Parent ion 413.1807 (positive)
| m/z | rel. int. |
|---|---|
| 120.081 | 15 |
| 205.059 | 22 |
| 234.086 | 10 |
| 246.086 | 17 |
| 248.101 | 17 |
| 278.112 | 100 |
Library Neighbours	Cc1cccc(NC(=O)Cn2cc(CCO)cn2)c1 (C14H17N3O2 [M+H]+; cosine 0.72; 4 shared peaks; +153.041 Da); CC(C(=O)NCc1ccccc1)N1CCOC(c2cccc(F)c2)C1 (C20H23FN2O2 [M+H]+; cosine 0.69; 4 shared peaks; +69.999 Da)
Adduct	[M+H]+
Candidate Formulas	C21H27ClF2N2O2 (+1.2 ppm), C15H29ClN4O7 (+2.3 ppm), C19H23F3N4O3 (+2.9 ppm), C13H28ClF3N4O5 (+8.2 ppm); 136 CHNOPSFCl formulas within 10 ppm
Formula	C19H23F3N4O3
Fragments	278.112 C11H15F3N3O2+, 248.101 C10H13F3N3O+, 246.086 C10H11F3N3O+, 234.086 C9H11F3N3O+, 205.059 C8H8F3N2O+, 120.081 C8H10N+
Groups	amide, methoxy, tertiary amine, benzene ring, piperidine, trifluoromethyl
Smiles	COC1(c2nc(CC(F)(F)F)no2)CCN(CC(=O)Nc2cccc(C)c2)CC1
Instrument	Bruker timsTOF Pro 2
Collision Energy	40 eV
Ccs	204.0
